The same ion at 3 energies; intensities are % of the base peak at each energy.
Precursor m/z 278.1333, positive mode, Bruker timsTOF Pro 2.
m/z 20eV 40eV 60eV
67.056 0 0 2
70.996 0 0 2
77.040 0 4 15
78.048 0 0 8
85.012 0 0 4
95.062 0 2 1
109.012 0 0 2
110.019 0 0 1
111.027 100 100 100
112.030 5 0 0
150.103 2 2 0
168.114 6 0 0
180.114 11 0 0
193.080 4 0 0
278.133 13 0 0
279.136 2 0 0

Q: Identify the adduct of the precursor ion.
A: [M+H]+
Q: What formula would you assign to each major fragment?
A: 180.114 C9H14N3O+, 111.027 C6H7S+
Q: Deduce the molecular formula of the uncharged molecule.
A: C14H19N3OS
Q: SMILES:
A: Cc1ccsc1CNC1CCOC1c1nccn1C
